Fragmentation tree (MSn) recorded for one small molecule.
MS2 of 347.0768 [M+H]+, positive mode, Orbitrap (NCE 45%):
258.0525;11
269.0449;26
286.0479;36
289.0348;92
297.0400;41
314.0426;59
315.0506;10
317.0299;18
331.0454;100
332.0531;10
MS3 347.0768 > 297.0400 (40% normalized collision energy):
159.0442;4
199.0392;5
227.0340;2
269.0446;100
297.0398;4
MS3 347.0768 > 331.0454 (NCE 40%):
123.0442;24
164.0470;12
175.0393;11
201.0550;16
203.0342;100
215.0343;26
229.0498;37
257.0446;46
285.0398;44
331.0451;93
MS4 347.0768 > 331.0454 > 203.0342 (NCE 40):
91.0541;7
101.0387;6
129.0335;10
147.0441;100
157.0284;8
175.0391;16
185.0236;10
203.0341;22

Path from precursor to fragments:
C17H15O8+ -(CH6O2)-> C16H9O6+
C17H15O8+ -(CH4)-> C16H11O8+ -(C5H4O4)-> C11H7O4+
1. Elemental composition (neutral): C17H14O8
2. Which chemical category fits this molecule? Phenylpropanoids and polyketides > Flavonoids > O-methylated flavonoids
3. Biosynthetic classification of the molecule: Shikimates and Phenylpropanoids > Flavonoids > Flavonols
4. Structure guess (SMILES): COc1c(O)cc2oc(-c3ccc(O)c(O)c3)c(OC)c(=O)c2c1O
5. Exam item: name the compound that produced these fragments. Axillarin
6. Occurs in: Artemisia annua, Iva hayesiana and others
